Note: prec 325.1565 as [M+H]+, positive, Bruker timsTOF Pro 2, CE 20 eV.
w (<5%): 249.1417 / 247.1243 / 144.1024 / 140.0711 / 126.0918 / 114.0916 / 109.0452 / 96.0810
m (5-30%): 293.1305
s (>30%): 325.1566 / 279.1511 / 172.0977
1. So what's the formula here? C16H21FN2O4
2. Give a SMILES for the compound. COCC1(C(=O)O)CCCN1CC(=O)NCc1ccc(F)cc1
3. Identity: 1-({[(4-fluorophenyl)methyl]carbamoyl}methyl)-2-(methoxymethyl)pyrrolidine-2-carboxylic acid
